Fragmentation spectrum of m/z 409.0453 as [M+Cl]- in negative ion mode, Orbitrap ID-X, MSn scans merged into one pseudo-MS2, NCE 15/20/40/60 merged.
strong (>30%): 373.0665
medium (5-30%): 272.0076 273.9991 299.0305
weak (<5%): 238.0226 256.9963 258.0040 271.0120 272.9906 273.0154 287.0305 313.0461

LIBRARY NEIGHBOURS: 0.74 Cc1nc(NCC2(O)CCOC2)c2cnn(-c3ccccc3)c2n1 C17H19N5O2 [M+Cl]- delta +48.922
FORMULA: C15H14ClF3N4O2
RDBE: 9
SMILES: Cc1[nH]c2c(N3CCOC(CO)C3)c(C#N)c(C(F)(F)F)nc2c1Cl
